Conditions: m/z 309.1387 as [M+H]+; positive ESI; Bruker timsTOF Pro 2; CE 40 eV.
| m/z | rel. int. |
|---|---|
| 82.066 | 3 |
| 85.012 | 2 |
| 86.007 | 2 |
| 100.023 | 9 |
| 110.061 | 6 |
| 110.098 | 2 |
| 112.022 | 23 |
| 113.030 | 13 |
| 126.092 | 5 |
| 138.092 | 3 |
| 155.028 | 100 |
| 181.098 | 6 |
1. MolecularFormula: C14H20N4O2S
2. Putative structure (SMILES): CCc1noc(CC)c1CNC(=O)NCc1scnc1C
